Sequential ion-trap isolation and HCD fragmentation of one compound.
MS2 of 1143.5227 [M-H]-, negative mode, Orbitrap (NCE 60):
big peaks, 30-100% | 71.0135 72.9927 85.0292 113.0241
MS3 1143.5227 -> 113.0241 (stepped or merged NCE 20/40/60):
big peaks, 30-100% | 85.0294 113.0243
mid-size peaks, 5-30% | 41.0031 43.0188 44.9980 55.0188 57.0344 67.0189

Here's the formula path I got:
C55H83O25- -(C50H78O22)-> C5H5O3-
{"formula": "C55H84O25", "smiles": "CC1OC(OC(=O)C23CCC(C)(C)CC2C2=CCC4C5(C)CC(O)C(OC6OC(C(=O)O)C(O)C(O)C6O)C(C)(C(=O)O)C5CCC4(C)C2(C)CC3)C(OC2OC(C)C(O)C(O)C2O)C(OC2OCC(O)(CO)C2O)C1OC(C)=O"}
